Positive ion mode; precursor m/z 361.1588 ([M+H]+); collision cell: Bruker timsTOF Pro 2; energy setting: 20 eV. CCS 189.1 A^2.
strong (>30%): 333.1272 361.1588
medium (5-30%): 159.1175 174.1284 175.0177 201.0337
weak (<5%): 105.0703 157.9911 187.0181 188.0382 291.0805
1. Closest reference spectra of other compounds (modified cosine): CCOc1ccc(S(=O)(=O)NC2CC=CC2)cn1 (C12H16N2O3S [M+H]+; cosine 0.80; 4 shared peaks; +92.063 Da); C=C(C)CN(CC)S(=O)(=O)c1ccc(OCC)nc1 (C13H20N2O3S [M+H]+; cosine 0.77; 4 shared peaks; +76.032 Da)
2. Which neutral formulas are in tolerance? C19H22ClFN4 (-0.5 ppm), C19H24N2O3S (+2.1 ppm), C22H20F4 (+3.9 ppm), C21H22F2O3 (-6.0 ppm), C13H29O9P (-9.4 ppm); 86 CHNOPSFCl formulas within 10 ppm
3. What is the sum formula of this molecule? C19H24N2O3S
4. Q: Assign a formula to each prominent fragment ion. 333.1272 C17H21N2O3S+; 174.1284 C12H16N+; 159.1175 C12H15+
5. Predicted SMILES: CCOc1ccncc1S(=O)(=O)N1CC(c2ccc(C)cc2)CC1C
6. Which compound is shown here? 4-ethoxy-3-{[2-methyl-4-(4-methylphenyl)pyrrolidin-1-yl]sulfonyl}pyridine
